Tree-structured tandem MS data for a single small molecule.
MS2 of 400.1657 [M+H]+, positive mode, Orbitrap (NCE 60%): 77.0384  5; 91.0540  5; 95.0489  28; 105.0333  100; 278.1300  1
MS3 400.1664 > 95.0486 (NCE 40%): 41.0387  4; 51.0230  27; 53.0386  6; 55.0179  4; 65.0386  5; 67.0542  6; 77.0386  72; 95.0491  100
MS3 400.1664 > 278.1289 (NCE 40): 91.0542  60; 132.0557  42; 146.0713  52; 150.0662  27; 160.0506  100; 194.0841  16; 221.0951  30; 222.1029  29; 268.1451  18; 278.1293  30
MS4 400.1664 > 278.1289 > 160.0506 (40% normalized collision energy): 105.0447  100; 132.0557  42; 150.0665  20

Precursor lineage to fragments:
C24H22N3O3+ -(C7H6O2)-> C17H16N3O+ -(C9H10)-> C8H6N3O+
1. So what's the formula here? C24H21N3O3
2. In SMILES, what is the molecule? O=C(O)c1ccc2c(c1)nc(NC(=O)c1ccccc1)n2CCCc1ccccc1
